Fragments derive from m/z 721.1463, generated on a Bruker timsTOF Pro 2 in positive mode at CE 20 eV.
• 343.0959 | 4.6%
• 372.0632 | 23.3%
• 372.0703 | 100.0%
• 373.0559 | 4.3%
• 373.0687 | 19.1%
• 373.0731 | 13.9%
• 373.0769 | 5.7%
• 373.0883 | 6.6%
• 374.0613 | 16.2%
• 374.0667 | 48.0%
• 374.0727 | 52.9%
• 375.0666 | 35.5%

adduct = [2M+Na]+
formula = C16H20BrN3O
